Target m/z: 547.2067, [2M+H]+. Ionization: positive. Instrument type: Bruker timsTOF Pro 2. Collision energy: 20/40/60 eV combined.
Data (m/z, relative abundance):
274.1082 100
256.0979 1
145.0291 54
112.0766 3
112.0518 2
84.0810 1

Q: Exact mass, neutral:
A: 273.1001
Q: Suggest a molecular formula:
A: C15H15NO4
Q: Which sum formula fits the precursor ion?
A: C30H31N2O8+
Q: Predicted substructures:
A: carboxylic acid; amide; benzene ring; piperidine; furan
Q: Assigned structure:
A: O=C(O)C1CCN(C(=O)c2coc3ccccc23)CC1
